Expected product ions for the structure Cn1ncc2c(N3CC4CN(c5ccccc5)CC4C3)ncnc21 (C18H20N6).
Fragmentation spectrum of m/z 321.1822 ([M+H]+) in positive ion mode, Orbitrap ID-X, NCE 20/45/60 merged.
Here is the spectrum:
strong (>30%): 135.0664 [C6H7N4+] 321.1820 [C18H21N6+]
medium (5-30%): 44.0494 [C2H6N+] 106.0650 [C7H8N+] 120.0806 [C8H10N+] 162.0773 [C7H8N5+] 176.0931 [C8H10N5+]
weak (<5%): 67.0541 [C5H7+] 144.0807 [C10H10N+] 150.0774 [C6H8N5+] 156.0806 [C11H10N+] 158.0963 [C11H12N+] 170.0965 [C12H12N+] 172.1121 [C12H14N+] 187.1228 [C12H15N2+] 216.1245 [C11H14N5+]
